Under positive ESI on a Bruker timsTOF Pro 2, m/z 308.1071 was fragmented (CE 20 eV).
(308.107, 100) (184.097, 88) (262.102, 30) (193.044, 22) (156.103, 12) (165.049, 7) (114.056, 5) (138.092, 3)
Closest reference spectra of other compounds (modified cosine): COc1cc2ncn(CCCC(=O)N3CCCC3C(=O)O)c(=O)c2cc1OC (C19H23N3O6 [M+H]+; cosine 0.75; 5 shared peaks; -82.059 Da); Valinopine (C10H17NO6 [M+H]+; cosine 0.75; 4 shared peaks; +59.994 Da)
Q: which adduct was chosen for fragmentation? [M+H]+
Empirical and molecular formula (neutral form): C14H17N3O3S
Top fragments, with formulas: 262.102 C13H16N3OS+; 193.044 C9H9N2OS+; 156.103 C8H14NO2+
Structure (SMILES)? O=C(O)C1CCCN1CCCc1nc(-c2cccs2)no1
Name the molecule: 1-{3-[3-(thiophen-2-yl)-1,2,4-oxadiazol-5-yl]propyl}pyrrolidine-2-carboxylic acid
